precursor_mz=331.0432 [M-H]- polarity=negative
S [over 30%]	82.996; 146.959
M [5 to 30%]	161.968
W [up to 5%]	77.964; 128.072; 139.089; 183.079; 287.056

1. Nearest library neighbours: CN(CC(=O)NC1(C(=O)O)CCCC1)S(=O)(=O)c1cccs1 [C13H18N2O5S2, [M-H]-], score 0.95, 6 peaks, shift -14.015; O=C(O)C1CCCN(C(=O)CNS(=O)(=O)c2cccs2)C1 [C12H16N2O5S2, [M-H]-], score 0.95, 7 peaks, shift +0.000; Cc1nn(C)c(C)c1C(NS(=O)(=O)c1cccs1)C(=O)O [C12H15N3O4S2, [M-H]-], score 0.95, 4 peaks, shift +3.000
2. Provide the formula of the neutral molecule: C12H16N2O5S2
3. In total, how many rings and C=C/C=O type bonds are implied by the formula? 6
4. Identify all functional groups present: carboxylic acid; amide; sulfonamide; piperidine; thiophene
5. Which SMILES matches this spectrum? O=C(O)C1CCN(C(=O)CNS(=O)(=O)c2cccs2)CC1
6. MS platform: Bruker timsTOF Pro 2
7. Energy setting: 40 eV
8. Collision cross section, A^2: 178.5
